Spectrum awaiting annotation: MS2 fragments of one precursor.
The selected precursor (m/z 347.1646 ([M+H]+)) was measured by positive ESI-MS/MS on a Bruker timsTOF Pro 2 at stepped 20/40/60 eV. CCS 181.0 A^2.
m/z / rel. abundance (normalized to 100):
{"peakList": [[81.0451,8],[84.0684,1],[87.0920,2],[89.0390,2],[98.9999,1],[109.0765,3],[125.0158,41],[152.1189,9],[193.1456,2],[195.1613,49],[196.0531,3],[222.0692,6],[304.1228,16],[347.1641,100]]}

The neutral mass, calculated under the [M+H]+ assumption, is 347.1646 - 1.0073 = 346.1573 Da.
At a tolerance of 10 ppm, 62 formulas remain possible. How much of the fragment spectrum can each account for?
C16H22N6OS -0.7 ppm, 100%
C13H20F2N6O3 +2.4 ppm, 100%
C18H23ClN4O +3.7 ppm, 100%
C17H23N4O2P +4.2 ppm, 100%
Same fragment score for C18H23ClN4O and C16H22N6OS; reported formula C18H23ClN4O (error +3.7 ppm, RDBE 9).
Product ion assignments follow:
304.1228 C16H19ClN3O+, loss of C2H5N
195.1613 C10H19N4+, loss of C8H5ClO
152.1189 C8H14N3+, loss of C10H10ClNO
125.0158 C7H6Cl+, loss of C11H18N4O; chlorobenzyl
81.0451 C4H5N2+, loss of C14H19ClN2O
Putative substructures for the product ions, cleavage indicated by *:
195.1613 *N1CCN(CCCc2cn[nH]c2)CC1
125.0158 *Cc1ccccc1Cl
81.0451 *Cc1cn[nH]c1
Output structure O=C(Cc1ccccc1Cl)N1CCN(CCCc2cn[nH]c2)CC1, formula C18H23ClN4O.
